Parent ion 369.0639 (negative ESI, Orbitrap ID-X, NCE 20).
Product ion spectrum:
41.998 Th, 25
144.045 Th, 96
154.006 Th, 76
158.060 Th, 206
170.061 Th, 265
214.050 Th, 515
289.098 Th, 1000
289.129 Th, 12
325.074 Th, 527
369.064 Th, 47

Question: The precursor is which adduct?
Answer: [M-H]-
Question: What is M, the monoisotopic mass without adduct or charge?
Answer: 370.0720
Question: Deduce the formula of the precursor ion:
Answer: C19H14ClN2O4-
Question: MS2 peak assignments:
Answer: 325.074 C18H14ClN2O2-, 289.098 C18H13N2O2-, 214.050 C12H8NO3-
Question: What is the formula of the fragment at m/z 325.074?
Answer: C18H14ClN2O2-
Question: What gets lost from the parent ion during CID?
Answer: CO2 (carbon dioxide) to 325.074
Question: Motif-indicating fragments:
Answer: 41.998 = cyanate
Question: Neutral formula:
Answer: C19H15ClN2O4
Question: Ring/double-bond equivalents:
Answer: 13
Question: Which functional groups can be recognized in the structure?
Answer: carboxylic acid, amide, benzene ring, pyridine, aryl chloride
Question: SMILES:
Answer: O=C(NC(Cc1cc(=O)[nH]c2ccccc12)C(=O)O)c1ccccc1Cl
